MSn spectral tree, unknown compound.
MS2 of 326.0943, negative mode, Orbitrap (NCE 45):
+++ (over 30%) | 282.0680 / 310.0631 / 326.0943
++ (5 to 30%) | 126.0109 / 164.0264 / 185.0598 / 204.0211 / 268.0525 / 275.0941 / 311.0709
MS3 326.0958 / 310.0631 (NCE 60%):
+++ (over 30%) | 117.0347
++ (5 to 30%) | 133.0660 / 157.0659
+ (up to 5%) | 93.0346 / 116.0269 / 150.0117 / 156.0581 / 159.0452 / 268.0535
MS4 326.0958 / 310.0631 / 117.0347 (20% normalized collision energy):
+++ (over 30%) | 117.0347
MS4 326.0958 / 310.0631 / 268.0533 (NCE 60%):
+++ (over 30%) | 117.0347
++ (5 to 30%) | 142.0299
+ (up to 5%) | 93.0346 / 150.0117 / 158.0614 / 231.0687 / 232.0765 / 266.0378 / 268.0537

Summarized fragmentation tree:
C19H17ClNO2-, minus CH4 gives C18H13ClNO2-, minus C10H8ClNO gives C8H5O-
C19H17ClNO2-, minus CH4 gives C18H13ClNO2-, minus C2H2O gives C16H11ClNO-
Q: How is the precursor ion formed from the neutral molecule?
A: [M-H]-
Q: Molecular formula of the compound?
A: C19H18ClNO2
Q: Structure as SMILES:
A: COc1ccc(C2CC(=O)C=C(Nc3ccc(Cl)cc3)C2)cc1
